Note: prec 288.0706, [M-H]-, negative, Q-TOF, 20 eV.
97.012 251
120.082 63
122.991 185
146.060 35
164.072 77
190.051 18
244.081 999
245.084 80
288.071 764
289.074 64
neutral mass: 289.0773
formula: C15H15NO3S
fragments: 244.081 C14H14NOS-; 164.072 C9H10NO2-; 146.060 C9H8NO-; 122.991 C6H3OS-; 120.082 C8H10N-; 97.012 C5H5S-
smiles: Cc1cc(C)c(C(=O)O)cc1NC(=O)Cc1ccsc1
name: 2,4-dimethyl-5-[2-(thiophen-3-yl)acetamido]benzoic acid
